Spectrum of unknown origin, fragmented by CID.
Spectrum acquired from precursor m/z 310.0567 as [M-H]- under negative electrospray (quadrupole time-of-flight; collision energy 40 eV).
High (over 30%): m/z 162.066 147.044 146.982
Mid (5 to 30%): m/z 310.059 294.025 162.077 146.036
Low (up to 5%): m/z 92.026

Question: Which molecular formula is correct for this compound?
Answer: C14H12ClF2N3O
Question: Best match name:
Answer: 2-chloro-4,5-difluoro-N-[2-(propan-2-yl)pyrimidin-5-yl]benzamide
Question: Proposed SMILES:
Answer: Fc1cc(C(=O)Nc2cnc(C(C)C)nc2)c(Cl)cc1F
